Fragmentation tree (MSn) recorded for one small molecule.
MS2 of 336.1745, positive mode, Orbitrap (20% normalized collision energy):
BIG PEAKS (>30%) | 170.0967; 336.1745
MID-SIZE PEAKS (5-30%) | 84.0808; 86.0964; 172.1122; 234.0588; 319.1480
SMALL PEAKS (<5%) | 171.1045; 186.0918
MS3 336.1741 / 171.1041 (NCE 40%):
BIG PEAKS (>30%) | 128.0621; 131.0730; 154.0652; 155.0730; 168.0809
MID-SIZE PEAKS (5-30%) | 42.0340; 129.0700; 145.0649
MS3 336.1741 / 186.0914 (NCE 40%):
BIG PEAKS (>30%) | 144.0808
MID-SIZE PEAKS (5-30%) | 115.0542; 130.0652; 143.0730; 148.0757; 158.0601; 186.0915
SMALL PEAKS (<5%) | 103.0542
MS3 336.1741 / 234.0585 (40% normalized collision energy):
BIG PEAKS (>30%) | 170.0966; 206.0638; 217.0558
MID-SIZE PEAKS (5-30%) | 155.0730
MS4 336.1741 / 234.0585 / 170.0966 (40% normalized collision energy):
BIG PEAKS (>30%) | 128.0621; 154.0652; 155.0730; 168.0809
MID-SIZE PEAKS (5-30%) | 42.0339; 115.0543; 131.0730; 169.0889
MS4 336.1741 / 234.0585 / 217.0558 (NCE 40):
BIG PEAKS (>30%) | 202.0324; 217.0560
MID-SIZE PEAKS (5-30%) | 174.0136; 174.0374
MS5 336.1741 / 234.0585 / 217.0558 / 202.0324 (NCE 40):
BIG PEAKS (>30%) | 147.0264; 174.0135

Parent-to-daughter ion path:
C17H26N3O2S+, minus C5H13N2O2S gives C12H13N+
C17H26N3O2S+, minus C5H14N2 gives C12H12NO2S+, minus O2S gives C12H12N+
C17H26N3O2S+, minus C5H14N2 gives C12H12NO2S+, minus HO gives C12H11NOS+, minus CH3 gives C11H8NOS+
Q: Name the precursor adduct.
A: [M+H]+
Q: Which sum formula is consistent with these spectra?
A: C17H25N3O2S
Q: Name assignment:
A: Dansylcadaverine
Q: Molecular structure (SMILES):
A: CN(C)c1cccc2c(S(=O)(=O)NCCCCCN)cccc12
